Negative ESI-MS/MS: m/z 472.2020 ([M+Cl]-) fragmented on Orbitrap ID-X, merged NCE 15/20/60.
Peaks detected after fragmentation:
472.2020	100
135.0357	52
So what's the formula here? C23H28FN7O. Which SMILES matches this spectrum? CC(C)(C)c1ccc(NC(=O)N2CCN(Cc3nnnn3-c3ccc(F)cc3)CC2)cc1.
